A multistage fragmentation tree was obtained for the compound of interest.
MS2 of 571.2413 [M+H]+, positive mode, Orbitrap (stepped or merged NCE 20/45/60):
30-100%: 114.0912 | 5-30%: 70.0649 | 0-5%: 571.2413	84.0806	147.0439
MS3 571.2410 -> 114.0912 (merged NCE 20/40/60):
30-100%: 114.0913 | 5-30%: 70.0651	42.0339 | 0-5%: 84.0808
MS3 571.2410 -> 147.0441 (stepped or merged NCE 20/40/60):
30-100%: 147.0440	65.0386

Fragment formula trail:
C29H31N8O5+ -(C23H19N7O4)-> C6H12NO+
C29H31N8O5+ -(C20H24N8O3)-> C9H7O2+
formula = C29H30N8O5
smiles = CCn1c(-c2nonc2N)nc2cnc(Oc3cccc(NC(=O)c4ccc(OCCN5CCOCC5)cc4)c3)cc21
